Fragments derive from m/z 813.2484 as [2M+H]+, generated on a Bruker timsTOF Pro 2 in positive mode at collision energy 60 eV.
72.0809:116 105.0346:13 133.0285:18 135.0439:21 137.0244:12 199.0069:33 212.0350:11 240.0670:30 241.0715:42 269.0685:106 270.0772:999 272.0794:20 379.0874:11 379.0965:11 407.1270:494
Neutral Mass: 406.1199
Formula: C19H22N2O6S
Groups: amide, methoxy, sulfonamide, benzene ring
Smiles: CCN(CC)S(=O)(=O)c1cc(C(=O)Nc2ccc3c(c2)OCO3)ccc1OC
